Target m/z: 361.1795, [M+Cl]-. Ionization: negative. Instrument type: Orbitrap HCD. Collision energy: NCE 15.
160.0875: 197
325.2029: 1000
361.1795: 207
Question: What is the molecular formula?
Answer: C19H26N4O
Question: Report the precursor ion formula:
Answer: C19H26ClN4O-
Question: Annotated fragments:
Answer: 325.2029 C19H25N4O-, 160.0875 C9H10N3-
Question: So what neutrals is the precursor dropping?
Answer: ClH (hydrogen chloride) to 325.2029
Question: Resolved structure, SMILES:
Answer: CC(NC(=O)NC1CCC2CCCC2C1)c1nc2ccccc2[nH]1
